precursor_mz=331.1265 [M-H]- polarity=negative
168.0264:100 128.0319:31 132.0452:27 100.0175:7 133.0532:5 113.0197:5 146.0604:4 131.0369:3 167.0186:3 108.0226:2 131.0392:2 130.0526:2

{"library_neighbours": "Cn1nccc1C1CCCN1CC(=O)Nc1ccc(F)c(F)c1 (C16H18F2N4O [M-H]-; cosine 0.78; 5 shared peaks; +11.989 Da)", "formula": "C18H18F2N2O2", "precursor_ion": "C18H17F2N2O2-", "smiles": "COc1cccc2c1N(CC(=O)Nc1cc(F)cc(F)c1)CCC2", "instrument": "Bruker timsTOF Pro 2", "collision_energy": "60 eV", "ccs": "177.8"}
